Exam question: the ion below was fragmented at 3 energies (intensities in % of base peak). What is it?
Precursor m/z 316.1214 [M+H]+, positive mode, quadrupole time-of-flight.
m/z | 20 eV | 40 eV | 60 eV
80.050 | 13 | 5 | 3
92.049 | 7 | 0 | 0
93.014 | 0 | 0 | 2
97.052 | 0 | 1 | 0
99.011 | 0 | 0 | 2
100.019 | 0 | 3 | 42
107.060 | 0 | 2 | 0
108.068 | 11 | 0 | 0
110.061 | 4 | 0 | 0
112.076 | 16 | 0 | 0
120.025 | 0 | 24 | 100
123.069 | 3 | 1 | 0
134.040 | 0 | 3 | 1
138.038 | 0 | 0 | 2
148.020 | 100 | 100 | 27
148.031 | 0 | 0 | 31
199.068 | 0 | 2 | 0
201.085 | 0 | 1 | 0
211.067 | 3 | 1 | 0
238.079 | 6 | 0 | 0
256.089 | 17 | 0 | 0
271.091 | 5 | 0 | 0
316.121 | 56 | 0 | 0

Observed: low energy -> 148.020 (C8H3FNO+) base peak; high energy -> 120.025 (C7H3FN+) base peak.
Which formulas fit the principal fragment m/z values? 148.020 C8H3FNO+, 120.025 C7H3FN+, 112.076 C6H10NO+, 100.019 C7H2N+, 80.050 C5H6N+. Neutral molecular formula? C15H14FN5O2. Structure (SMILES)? COC1CN(C(=O)c2ccc(F)c(C#N)c2)CC1c1c[nH]nn1.
